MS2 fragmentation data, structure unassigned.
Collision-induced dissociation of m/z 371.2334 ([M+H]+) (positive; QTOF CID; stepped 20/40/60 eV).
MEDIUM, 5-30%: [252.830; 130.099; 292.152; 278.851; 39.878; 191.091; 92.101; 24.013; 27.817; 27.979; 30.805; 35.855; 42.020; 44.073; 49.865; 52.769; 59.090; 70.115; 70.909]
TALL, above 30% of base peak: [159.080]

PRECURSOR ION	C22H31N2O3+
FRAGMENTS	159.080 C11H11O+
FORMULA	C22H30N2O3
SMILES	N1(C(C)=O)CCN(Cc2cc3cc(C)c(C)cc3o2)CCC12CCOCC2
